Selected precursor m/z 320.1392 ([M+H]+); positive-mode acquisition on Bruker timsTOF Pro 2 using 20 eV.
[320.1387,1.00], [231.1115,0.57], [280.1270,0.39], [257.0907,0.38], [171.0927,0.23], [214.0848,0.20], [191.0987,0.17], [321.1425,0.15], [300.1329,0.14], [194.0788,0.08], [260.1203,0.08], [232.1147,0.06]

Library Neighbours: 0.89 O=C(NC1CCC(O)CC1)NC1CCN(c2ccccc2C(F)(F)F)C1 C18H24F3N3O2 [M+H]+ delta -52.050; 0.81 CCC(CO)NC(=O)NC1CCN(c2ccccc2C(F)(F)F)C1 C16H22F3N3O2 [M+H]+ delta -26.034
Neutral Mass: 319.1308
Formula: C14H17F4N3O
Fragments: 300.1329 C14H17F3N3O+, 280.1270 C14H16F2N3O+, 260.1203 C14H15FN3O+, 257.0907 C12H12F3N2O+
Smiles: O=C(NCCF)NC1CCN(c2ccccc2C(F)(F)F)C1
